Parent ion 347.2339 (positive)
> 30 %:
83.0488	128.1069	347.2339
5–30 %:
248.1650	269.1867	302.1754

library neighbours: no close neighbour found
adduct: [M+H]+
formula: C20H30N2O3
neutral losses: C2H7N (dimethylamine or ethylamine) to 302.1754
smiles: CCN1CCN(C(=O)COc2cccc(C(C)C)c2)CC12CCOC2
instrument: Orbitrap ID-X
collision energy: 20% (normalized)
